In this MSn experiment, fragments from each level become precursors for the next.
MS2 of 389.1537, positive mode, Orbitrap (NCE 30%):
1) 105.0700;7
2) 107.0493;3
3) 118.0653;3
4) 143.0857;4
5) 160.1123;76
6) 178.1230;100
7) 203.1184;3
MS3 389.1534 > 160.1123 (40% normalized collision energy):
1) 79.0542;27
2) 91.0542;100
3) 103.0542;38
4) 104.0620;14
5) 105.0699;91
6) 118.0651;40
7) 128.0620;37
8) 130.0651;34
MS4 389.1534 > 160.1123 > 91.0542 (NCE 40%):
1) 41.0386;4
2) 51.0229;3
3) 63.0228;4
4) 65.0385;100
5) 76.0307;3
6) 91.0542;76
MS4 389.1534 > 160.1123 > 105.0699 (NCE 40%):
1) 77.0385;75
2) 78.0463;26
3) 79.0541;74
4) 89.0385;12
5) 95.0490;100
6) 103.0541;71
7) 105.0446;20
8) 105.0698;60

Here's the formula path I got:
C20H25N2O4S+ -(C9H11NO4S)-> C11H14N+ -(C4H7N)-> C7H7+
C20H25N2O4S+ -(C9H11NO4S)-> C11H14N+ -(C3H5N)-> C8H9+
1. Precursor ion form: [M+H]+
2. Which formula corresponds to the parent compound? C20H24N2O4S
3. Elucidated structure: CC1CN(C(=O)NCc2ccc(S(C)(=O)=O)cc2)CC(c2ccccc2)O1
